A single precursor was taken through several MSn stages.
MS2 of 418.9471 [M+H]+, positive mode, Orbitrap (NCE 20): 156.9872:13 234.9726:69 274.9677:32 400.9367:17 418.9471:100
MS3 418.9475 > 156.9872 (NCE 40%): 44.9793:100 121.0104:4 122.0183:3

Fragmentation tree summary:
C14H13ClIN2OS+ -(C7H7IN2O)-> C7H6ClS+
State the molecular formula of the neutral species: C14H12ClIN2OS. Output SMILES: Cc1cc(I)cnc1NC(=O)CSc1ccc(Cl)cc1.
